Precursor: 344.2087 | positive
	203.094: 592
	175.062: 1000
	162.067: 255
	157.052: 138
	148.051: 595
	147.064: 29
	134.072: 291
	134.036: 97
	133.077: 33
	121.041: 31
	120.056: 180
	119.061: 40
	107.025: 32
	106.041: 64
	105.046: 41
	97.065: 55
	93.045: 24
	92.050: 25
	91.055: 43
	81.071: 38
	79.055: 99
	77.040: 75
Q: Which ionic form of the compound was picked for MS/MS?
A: [M+H]+
Q: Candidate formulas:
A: C12H31Cl2N7 (-1.1 ppm), C9H27FN9O2P (+1.4 ppm), C18H25N5O2 (+1.7 ppm), C11H30N5O5P (+8.6 ppm), C18H30FNO2S (+9.6 ppm); 29 CHNOPSFCl formulas within 10 ppm
Q: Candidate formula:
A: C18H25N5O2
Q: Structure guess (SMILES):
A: CCn1cc(-c2nn(C)cc2C(=O)NC2CCOC3(CCC3)C2)cn1
Q: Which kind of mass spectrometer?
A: Bruker timsTOF Pro 2
Q: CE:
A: 60 eV
Q: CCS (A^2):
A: 195.9
